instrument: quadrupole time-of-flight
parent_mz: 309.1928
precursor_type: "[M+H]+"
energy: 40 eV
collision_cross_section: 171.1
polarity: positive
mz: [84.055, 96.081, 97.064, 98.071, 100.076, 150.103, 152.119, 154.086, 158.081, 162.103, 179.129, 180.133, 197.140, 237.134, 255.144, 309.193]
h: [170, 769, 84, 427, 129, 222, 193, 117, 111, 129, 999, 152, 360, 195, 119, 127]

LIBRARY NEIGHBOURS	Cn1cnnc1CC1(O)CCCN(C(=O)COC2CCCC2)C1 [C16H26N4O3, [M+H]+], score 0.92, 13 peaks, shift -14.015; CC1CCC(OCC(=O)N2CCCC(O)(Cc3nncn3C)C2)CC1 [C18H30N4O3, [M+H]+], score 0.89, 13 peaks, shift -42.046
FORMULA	C15H24N4O3
FRAGMENTS	237.134 C11H17N4O2+; 197.140 C9H17N4O+; 179.129 C9H15N4+; 152.119 C8H14N3+; 150.103 C8H12N3+; 98.071 C4H8N3+; 96.081 C6H10N+; 84.055 C3H6N3+
GROUPS	amide, alcohol, piperidine
SMILES	Cn1cnnc1CC1(O)CCCN(C(=O)COCC2CC2)C1
NAME	2-(cyclopropylmethoxy)-1-{3-hydroxy-3-[(4-methyl-4H-1,2,4-triazol-3-yl)methyl]piperidin-1-yl}ethan-1-one
